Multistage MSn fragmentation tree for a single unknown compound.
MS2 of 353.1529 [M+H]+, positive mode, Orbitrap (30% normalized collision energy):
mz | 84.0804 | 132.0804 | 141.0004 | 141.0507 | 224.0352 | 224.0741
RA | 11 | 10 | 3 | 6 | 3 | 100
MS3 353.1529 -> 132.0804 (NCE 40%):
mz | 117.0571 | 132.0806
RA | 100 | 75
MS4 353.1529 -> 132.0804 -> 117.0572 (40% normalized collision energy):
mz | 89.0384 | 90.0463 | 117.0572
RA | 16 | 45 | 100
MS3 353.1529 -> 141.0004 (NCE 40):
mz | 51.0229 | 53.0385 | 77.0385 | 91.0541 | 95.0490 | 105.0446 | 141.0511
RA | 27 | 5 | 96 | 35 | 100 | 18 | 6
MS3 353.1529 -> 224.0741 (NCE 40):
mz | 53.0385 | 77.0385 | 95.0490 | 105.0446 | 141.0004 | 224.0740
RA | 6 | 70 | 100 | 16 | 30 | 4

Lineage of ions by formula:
C17H25N2O4S+ -(C8H15NO4S)-> C9H10N+ -(CH3)-> C8H7N+
C17H25N2O4S+ -(C11H20N2O2)-> C6H5O2S+
C17H25N2O4S+ -(C6H11NO2)-> C11H14NO2S+
1. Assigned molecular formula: C17H24N2O4S
2. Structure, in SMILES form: O=C(NCC1CCCO1)C1CCCCN1S(=O)(=O)c1ccccc1
